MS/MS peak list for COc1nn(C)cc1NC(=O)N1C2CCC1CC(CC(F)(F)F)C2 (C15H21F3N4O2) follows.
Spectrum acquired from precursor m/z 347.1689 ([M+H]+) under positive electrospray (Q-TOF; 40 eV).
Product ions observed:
mass = 93.070 | rel_int = 7
mass = 113.077 | rel_int = 5
mass = 126.067 | rel_int = 6
mass = 149.058 | rel_int = 8
mass = 154.062 | rel_int = 4
mass = 157.083 | rel_int = 3
mass = 177.089 | rel_int = 100
mass = 194.116 | rel_int = 69
